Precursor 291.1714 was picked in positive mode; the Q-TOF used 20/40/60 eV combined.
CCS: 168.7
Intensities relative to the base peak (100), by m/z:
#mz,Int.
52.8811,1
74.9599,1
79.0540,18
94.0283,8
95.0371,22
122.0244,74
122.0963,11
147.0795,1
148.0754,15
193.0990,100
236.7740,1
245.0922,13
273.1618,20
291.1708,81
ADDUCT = [M+H]+
FORMULA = C16H22N2O3
PRECURSOR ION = C16H23N2O3+
FRAGMENTS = 193.0990 C10H13N2O2+, 122.0244 C6H4NO2+, 95.0371 C5H5NO+
SMILES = CC1(C)CN(C(=O)c2cc[nH]c(=O)c2)CC2(CCCC2)O1
NAME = 4-{7,7-dimethyl-6-oxa-9-azaspiro[4.5]decane-9-carbonyl}-1,2-dihydropyridin-2-one
